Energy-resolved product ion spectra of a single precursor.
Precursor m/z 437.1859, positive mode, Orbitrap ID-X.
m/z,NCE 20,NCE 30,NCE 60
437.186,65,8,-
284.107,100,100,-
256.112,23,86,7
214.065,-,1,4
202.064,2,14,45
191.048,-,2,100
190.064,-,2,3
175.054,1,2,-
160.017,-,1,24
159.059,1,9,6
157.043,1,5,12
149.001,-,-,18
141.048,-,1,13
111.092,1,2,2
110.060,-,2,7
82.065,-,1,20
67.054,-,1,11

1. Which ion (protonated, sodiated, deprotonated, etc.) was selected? [M+H]+
2. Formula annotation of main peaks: 256.112 C11H18N3O2S+, 202.064 C7H12N3O2S+, 191.048 C6H11N2O3S+, 160.017 C4H6N3O2S+, 157.043 C6H9N2OS+, 82.065 C5H8N+, 67.054 C5H7+
3. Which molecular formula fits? C20H28N4O5S
4. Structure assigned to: N-(3,5-DIMETHOXYPHENYL)-1-{[1-(PROPAN-2-YL)-1H-IMIDAZOL-4-YL]SULFONYL}PIPERIDINE-4-CARBOXAMIDE
5. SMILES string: COc1cc(NC(=O)C2CCN(S(=O)(=O)c3cn(C(C)C)cn3)CC2)cc(OC)c1
